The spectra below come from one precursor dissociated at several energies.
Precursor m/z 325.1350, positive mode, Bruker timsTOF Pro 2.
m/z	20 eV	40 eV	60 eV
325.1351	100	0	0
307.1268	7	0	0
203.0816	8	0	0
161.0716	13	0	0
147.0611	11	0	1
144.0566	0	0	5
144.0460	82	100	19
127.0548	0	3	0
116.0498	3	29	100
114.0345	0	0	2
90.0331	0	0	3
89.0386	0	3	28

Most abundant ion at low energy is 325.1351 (C19H18FN2O2+); at high energy it is 116.0498 (C8H6N+).
Q: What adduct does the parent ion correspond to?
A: [M+H]+
Q: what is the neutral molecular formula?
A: C19H17FN2O2
Q: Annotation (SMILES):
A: N#CCc1cccc(C(=O)N2CC(O)CC2c2cccc(F)c2)c1
